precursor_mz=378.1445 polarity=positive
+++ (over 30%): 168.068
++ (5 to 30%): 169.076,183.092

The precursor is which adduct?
[M+H]+
Calc. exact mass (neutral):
377.1376
What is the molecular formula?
C21H19N3O4
Can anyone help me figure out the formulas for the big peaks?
169.076 C11H9N2+, 168.068 C11H8N2+
What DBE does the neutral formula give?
14
Present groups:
amide, benzene ring, pyridine
Translate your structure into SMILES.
CC(Oc1ccc2c(c1)OCO2)C(=O)NCc1cccnc1-c1ccncc1
Molecule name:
N-([2,4'-bipyridin]-3-ylmethyl)-2-(benzo[d][1,3]dioxol-5-yloxy)propanamide
Instrument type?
Orbitrap ID-X
Collision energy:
NCE 45
